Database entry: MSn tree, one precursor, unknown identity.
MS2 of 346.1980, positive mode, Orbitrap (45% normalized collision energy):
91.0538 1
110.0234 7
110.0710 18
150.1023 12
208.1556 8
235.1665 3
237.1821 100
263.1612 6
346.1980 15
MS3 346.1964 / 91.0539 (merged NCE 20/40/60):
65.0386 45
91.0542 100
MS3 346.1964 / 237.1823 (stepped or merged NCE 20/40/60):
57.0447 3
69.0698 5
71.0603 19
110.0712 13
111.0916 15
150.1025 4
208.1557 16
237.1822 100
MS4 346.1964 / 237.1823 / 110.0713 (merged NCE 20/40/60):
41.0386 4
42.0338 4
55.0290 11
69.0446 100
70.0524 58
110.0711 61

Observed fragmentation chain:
C16H24N7O2+, minus C5H3NO2 gives C11H21N6+
{"adduct": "[M+H]+", "formula": "C16H23N7O2", "smiles": "Cc1oncc1C(=O)NCc1nc(N(C)C)nc(N2CCCCC2)n1"}
